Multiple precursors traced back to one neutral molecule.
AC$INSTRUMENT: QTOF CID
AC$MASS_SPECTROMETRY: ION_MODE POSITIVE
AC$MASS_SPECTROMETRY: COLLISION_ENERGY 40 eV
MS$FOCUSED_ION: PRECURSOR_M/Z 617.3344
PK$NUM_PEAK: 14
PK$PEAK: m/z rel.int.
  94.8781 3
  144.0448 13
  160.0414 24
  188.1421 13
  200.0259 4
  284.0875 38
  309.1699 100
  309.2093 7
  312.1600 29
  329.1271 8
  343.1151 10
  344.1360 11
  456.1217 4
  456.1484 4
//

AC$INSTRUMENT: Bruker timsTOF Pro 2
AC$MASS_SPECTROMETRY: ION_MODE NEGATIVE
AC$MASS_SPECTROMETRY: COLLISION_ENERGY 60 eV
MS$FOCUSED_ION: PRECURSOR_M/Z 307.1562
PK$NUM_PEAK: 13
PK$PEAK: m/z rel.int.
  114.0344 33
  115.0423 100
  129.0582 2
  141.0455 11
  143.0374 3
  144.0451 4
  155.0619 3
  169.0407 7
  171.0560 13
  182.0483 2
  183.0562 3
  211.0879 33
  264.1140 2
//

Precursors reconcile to 308.1636 from 617.3344 as [2M+H]+; 308.1635 from 307.1562 as [M-H]-.
{"formula": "C18H20N4O", "fragments": "from the [M-H]- precursor, 211.0879 C13H11N2O-, 171.0560 C10H7N2O-, 141.0455 C9H5N2-, 115.0423 C8H5N-, 114.0344 C8H4N-", "name": "6-{3-[(1-methyl-1H-pyrazol-4-yl)methyl]pyrrolidine-1-carbonyl}-1H-indole", "smiles": "Cn1cc(CC2CCN(C(=O)c3ccc4cc[nH]c4c3)C2)cn1"}
